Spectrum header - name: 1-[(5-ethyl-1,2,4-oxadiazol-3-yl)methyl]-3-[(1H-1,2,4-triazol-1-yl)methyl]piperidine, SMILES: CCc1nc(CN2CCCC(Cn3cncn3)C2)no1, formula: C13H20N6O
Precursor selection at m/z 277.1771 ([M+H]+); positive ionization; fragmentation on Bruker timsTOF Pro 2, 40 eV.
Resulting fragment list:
Small peaks (below 5%): m/z 79.054 [C6H7+],81.070 [C6H9+],95.074 [C6H9N+],108.056 [C5H6N3+],177.113 [C9H13N4+]
Mid-size peaks (5-30%): m/z 67.055 [C5H7+],108.081 [C7H10N+],135.093 [C8H11N2+],154.099 [C7H12N3O+]
Big peaks (above 30% of base peak): m/z 110.097 [C7H12N+],136.088 [C7H10N3+],179.130 [C9H15N4+]
